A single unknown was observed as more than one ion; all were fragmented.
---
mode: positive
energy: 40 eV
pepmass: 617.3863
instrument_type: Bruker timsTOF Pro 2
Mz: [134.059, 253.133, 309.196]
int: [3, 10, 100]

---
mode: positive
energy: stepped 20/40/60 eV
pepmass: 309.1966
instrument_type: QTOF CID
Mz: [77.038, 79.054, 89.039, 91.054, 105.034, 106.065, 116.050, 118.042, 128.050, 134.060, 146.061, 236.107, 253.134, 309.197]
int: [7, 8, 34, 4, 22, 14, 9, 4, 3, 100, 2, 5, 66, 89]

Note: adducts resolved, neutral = 308.1895 from 617.3863 as [2M+H]+; 308.1893 from 309.1966 as [M+H]+.
1. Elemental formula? C20H24N2O
2. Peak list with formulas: from the [M+H]+ precursor, 253.134 C16H17N2O+; 134.060 C8H8NO+; 106.065 C7H8N+; 105.034 C7H5O+; 89.039 C7H5+
3. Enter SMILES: c1c(C(C)(C)C)ccc2c1CCN2C(=O)c1ccc(CN)cc1
